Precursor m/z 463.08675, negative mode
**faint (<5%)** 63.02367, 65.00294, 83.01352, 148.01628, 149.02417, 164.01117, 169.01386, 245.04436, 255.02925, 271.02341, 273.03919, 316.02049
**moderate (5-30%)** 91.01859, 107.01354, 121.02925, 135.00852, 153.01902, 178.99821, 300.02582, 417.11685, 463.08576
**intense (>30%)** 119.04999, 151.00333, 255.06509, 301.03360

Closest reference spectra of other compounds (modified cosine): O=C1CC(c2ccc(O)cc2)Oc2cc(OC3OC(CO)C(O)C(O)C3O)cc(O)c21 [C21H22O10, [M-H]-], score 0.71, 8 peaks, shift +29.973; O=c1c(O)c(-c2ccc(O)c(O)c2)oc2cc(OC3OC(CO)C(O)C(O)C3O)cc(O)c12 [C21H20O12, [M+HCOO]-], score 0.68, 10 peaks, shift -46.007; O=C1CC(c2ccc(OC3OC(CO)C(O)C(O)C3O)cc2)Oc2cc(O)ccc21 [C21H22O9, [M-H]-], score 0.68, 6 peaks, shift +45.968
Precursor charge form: [M-H]-
Formula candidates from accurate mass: C25H24Cl2F2S (-0.8 ppm), C15H18F6N4O4S (-2.7 ppm), C21H20O12 (-3.1 ppm), C16H22F5N2O4PS (-3.8 ppm), C25H21Cl2F3O (+4.0 ppm); 204 CHNOPSFCl formulas within 5 ppm
Molecular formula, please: C21H20O12
Main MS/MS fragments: 301.03360 C15H9O7-; 300.02582 C15H8O7-; 255.06509 C15H11O4-; 151.00333 C7H3O4-; 135.00852 C7H3O3-; 121.02925 C7H5O2-; 107.01354 C6H3O2-; 91.01859 C6H3O-
Name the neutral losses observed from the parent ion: C6H10O5 (an anhydrohexose) to 301.03360
Based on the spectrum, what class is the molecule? Flavonoids / Flavonoid glycosides
Biosynthetic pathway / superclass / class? Shikimates and Phenylpropanoids / Flavonoids / Flavonols
Annotated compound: Spiraeoside
Compound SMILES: O=c1c(O)c(-c2ccc(OC3OC(CO)C(O)C(O)C3O)c(O)c2)oc2cc(O)cc(O)c12
Natural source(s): Allium cepa, Filipendula ulmaria, among others
Instrument: Orbitrap ID-X
Energy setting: stepped or merged NCE 20/30/60
